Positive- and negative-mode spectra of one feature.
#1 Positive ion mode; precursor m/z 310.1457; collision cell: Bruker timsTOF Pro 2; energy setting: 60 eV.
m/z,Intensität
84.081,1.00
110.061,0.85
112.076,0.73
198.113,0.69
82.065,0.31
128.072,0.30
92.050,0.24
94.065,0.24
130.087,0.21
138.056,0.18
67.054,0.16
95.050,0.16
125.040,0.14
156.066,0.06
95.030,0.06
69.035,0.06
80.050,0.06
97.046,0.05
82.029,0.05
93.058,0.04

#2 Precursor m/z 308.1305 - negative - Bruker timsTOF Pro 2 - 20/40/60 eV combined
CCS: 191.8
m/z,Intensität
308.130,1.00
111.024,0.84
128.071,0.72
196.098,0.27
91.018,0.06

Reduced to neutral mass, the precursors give 309.1384 from 310.1457 as [M+H]+, 309.1378 from 308.1305 as [M-H]-.
{"formula": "C16H20FNO4", "fragments": "from the [M-H]- precursor, 196.098 C10H14NO3-; 128.071 C6H10NO2-; 91.018 C6H3O-", "smiles": "O=C(O)C1CCN(C(=O)CCCOc2ccc(F)cc2)CC1", "name": "1-[4-(4-fluorophenoxy)butanoyl]piperidine-4-carboxylic acid"}
